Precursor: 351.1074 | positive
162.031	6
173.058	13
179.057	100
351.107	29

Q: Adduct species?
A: [M+H]+
Q: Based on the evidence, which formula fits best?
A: C16H13F3N4O2
Q: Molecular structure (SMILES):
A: CC(NC(=O)c1cccn2c(=O)[nH]nc12)c1cccc(C(F)(F)F)c1
Q: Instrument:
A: Bruker timsTOF Pro 2
Q: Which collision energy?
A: 20 eV
Q: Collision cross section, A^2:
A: 184.0
